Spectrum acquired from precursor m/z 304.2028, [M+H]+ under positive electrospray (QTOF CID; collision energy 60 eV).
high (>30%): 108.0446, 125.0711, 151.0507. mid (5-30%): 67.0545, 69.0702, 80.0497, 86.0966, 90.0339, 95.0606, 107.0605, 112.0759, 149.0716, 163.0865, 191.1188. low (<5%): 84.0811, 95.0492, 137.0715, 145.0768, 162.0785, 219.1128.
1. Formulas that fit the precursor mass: C10H25N9S (+0.5 ppm), C17H25N3O2 (+2.8 ppm), C14H29N3O2S (-8.3 ppm); 11 CHNOPSFCl formulas within 10 ppm
2. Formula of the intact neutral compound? C17H25N3O2
3. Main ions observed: 149.0716 C8H9N2O+; 125.0711 C6H9N2O+; 112.0759 C6H10NO+; 108.0446 C6H6NO+; 95.0606 C5H7N2+; 90.0339 C6H4N+; 80.0497 C5H6N+; 69.0702 C5H9+
4. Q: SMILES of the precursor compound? O=C(C1CCC(Nc2cc(CO)ccn2)C1)N1CCCCC1
